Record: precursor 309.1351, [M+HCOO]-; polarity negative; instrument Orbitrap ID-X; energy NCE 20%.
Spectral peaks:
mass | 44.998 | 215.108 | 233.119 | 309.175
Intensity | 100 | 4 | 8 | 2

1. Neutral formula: C15H20O4
2. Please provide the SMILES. CC1=C2C(=CC(C)(CO)C2O)C(=O)C(C)(O)C12CC2
3. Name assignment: (3S,6S,7R)-illudin S
4. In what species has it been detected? Omphalotus illudens, Omphalotus olearius, Omphalotus guepiniformis, among others
